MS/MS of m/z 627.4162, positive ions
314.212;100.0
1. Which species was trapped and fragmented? [2M+H]+
2. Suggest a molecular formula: C20H27NO2
3. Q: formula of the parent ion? C40H55N2O4+
4. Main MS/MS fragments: 314.212 C20H28NO2+
5. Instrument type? Bruker timsTOF Pro 2
6. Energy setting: 20 eV
7. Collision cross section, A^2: 260.2
